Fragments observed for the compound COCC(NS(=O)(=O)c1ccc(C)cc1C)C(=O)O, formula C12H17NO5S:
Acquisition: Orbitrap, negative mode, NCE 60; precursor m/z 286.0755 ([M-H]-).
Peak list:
+++ (>30%): [63.9619 [O2S-]]
++ (5-30%): [105.0704 [C8H9-] / 169.0321 [C8H9O2S-] / 130.0655 / 64.9698 [HO2S-] / 79.9568 [O3S-] / 184.0432 [C8H10NO2S-] / 77.9777]
